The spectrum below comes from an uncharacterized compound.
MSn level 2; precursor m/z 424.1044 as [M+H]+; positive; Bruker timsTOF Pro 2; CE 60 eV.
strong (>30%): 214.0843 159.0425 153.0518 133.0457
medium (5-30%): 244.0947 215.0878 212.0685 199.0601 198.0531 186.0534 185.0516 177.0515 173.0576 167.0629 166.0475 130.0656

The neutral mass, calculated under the [M+H]+ assumption, is 424.1044 - 1.0073 = 423.0971 Da.
226 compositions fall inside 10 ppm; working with C20H17ClF3N3O2 (+2.3 ppm; RDBE 12).
Formulas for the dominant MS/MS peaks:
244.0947 C12H13F3NO+, loss of C8H5ClN2O
214.0843 C11H11F3N+, loss of C9H7ClN2O2
186.0534 C9H7F3N+, loss of C11H11ClN2O2
177.0515 C11H7F2+, loss of C9H11ClFN3O2
159.0425 C8H6F3+, loss of C12H12ClN3O2
Fragment-to-structure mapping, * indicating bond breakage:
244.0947 *CN1CCOC(c2ccc(C(F)(F)F)cc2)C1
159.0425 *C(*)c1ccc(C(F)(F)F)cc1
Solution: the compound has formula C20H17ClF3N3O2 and SMILES c1cc(C(F)(F)F)ccc1C1CN(Cc2nc(-c3cccc(Cl)c3)no2)CCO1.
